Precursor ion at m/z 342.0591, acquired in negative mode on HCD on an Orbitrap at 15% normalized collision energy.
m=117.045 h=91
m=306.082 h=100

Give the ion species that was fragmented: [M+Cl]-. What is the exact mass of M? 307.0892. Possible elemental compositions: C10H12F3N5O3 (+1.5 ppm), C16H13N5S (+1.7 ppm), C12H18FNO5S (+2.4 ppm), C9H17ClF3N3O3 (-4.4 ppm); 22 CHNOPSFCl formulas within 5 ppm. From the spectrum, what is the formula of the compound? C16H13N5S. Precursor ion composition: C16H13ClN5S-. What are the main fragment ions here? 306.082 C16H12N5S-, 117.045 C7H5N2-. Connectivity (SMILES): c1ccc(Nc2nnc(Cn3cnc4ccccc43)s2)cc1. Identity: 5-(1H-benzimidazol-1-ylmethyl)-N-phenyl-1,3,4-thiadiazol-2-amine.
